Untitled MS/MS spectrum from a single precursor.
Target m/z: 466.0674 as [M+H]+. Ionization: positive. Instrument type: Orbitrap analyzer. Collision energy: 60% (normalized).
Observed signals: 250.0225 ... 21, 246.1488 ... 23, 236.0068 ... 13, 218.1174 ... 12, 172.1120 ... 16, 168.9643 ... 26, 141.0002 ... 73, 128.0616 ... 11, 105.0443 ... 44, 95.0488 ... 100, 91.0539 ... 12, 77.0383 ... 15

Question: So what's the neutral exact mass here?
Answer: 465.0609
Question: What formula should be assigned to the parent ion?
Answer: C21H25BrNO4S+
Question: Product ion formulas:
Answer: 250.0225 C12H13BrN+; 246.1488 C15H20NO2+; 168.9643 C7H6Br+; 141.0002 C6H5O2S+; 95.0488 C6H7O+
Question: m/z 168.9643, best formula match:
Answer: C7H6Br+
Question: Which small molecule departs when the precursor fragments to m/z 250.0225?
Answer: C9H12O4S
Question: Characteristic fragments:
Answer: 91.0539 = benzyl/tropylium, 77.0383 = phenyl
Question: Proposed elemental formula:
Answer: C21H24BrNO4S
Question: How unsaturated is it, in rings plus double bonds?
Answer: 10
Question: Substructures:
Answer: ester; sulfonamide; benzene ring; piperidine; aryl bromide
Question: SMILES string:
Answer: CCOC(=O)C1(Cc2ccccc2Br)CCN(S(=O)(=O)c2ccccc2)CC1
